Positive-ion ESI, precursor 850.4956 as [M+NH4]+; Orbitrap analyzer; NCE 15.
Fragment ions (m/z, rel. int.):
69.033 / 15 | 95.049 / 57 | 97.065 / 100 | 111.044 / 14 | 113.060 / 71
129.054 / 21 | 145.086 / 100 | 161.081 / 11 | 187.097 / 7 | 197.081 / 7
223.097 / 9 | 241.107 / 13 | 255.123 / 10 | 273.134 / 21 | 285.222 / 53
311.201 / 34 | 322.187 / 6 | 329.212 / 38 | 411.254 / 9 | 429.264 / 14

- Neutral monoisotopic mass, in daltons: 832.4609
- What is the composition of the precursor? C45H72NO14+
- For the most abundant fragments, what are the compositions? 145.086 C7H13O3+, 113.060 C6H9O2+, 97.065 C6H9O+
- Calculated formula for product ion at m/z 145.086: C7H13O3+
- Interpret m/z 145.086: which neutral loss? C38H59NO11
- MolecularFormula: C45H68O14
- Rings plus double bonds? 12
- Classification: Lipids and lipid-like molecules > Steroids and steroid derivatives > Steroid esters
- Natural-product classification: Terpenoids; Steroids; Pregnane steroids
- Functional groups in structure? ester, ketone, alcohol, methoxy, epoxide, steroid-type tetracycle
- Compound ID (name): Marsdenoside B
- SMILES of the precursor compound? CC=C(C)C(=O)OC1C2C3(C)CCC(OC4CC(OC)C(OC5OC(C)C(O)C(OC)C5O)C(C)O4)CC3CCC23OC32CCC(C(C)=O)C2(C)C1OC(=O)C(C)=CC
